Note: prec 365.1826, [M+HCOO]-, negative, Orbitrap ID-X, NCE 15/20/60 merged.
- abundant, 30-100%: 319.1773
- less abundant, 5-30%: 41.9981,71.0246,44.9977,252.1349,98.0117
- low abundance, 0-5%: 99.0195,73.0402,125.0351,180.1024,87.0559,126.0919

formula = C16H24N4O3
groups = amide
name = 2-(cyclohexylformamido)-N-[(3-cyclopropyl-1,2,4-oxadiazol-5-yl)methyl]propanamide
smiles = CC(NC(=O)C1CCCCC1)C(=O)NCc1nc(C2CC2)no1
